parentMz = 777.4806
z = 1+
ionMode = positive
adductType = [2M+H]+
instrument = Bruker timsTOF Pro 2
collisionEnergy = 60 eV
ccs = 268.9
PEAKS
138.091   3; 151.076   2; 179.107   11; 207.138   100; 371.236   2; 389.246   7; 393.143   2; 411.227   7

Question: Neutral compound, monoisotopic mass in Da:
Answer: 388.2362
Question: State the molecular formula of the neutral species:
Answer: C22H32N2O4
Question: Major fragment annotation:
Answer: 207.138 C13H19O2+; 179.107 C11H15O2+
Question: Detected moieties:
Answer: amide, lactam, benzene ring
Question: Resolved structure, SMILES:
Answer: CCOc1ccc(C(C)(C)C(=O)NC2CCC(=O)NC23CCC3)cc1OCC
Question: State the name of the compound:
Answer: 2-(3,4-diethoxyphenyl)-2-methyl-N-{6-oxo-5-azaspiro[3.5]nonan-9-yl}propanamide
